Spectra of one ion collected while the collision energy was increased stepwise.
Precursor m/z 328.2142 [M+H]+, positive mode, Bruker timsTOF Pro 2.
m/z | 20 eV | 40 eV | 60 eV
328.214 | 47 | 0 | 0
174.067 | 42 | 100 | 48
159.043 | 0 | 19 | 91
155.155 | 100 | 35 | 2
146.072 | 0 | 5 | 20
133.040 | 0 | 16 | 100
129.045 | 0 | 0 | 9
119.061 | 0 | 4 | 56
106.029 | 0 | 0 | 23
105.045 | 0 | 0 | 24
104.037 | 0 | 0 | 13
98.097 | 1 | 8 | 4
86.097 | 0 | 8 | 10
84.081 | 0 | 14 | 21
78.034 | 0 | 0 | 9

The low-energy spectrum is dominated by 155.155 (C9H19N2+), the high-energy spectrum by 133.040 (C7H5N2O+).
1. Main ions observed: 174.067 C9H8N3O+, 159.043 C8H5N3O+, 155.155 C9H19N2+, 146.072 C8H8N3+, 133.040 C7H5N2O+, 119.061 C7H7N2+, 106.029 C6H4NO+, 105.045 C6H5N2+
2. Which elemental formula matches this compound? C18H25N5O
3. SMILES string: CC1CN(C(=O)c2c[nH]cc2-c2cnn(C)c2)CCN(C2CC2)C1
4. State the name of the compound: 1-cyclopropyl-6-methyl-4-[4-(1-methyl-1H-pyrazol-4-yl)-1H-pyrrole-3-carbonyl]-1,4-diazepane
